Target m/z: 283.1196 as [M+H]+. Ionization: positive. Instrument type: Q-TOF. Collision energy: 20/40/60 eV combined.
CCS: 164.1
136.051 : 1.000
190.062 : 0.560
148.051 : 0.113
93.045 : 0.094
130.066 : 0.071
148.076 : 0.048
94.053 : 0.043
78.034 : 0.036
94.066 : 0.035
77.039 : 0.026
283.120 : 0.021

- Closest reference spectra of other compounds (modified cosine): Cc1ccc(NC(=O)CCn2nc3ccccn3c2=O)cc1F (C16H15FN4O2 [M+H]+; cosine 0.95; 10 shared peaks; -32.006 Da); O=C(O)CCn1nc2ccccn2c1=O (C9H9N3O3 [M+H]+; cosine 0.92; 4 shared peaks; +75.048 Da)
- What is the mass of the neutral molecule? 282.1117
- Possible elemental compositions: C8H14N10S (-0.1 ppm), C9H20Cl2N6 (-1.2 ppm), C15H14N4O2 (+2.3 ppm), C9H16F2N4O4 (-5.8 ppm), C7H19ClN8S (-6.6 ppm); 25 CHNOPSFCl formulas within 10 ppm
- Assigned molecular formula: C15H14N4O2
- Best-matching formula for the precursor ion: C15H15N4O2+
- Product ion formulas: 190.062 C9H8N3O2+; 148.076 C9H10NO+; 148.051 C7H6N3O+; 136.051 C6H6N3O+; 130.066 C9H8N+; 94.066 C6H8N+
- Which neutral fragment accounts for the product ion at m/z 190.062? C6H7N
- List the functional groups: amide, benzene ring, pyridine
- Elucidated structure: O=C(CCn1nc2ccccn2c1=O)Nc1ccccc1
